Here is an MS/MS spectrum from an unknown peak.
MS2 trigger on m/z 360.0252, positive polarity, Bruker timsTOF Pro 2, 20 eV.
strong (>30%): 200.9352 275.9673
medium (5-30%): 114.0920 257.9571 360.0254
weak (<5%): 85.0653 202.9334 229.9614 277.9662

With [M+H]+ as the ion type, we get M = 360.0252 - 1.0073 = 359.0179.
The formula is C14H15BrFNO4 (+3.0 ppm, RDBE 7).
Assign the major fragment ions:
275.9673 C9H8BrFNO3+, loss of C5H8O
257.9571 C9H6BrFNO2+, loss of C5H10O2
229.9614 C8H6BrFNO+, loss of C6H10O3
200.9352 C7H3BrFO+, loss of C7H13NO3
114.0920 C6H12NO+, loss of C8H4BrFO3
85.0653 C5H9O+, loss of C9H7BrFNO3
Portions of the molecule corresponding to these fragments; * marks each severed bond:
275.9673 *N(CC(=O)O)C(=O)c1ccc(Br)c(F)c1
257.9571 *C(=O)CN(*)C(=O)c1ccc(Br)c(F)c1
229.9614 *CN(*)C(=O)c1ccc(Br)c(F)c1
200.9352 *C(=O)c1ccc(Br)c(F)c1
The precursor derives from 2-[1-(4-bromo-3-fluorophenyl)-N-(oxan-4-yl)formamido]acetic acid (C14H15BrFNO4), SMILES O=C(O)CN(C(=O)c1ccc(Br)c(F)c1)C1CCOCC1.
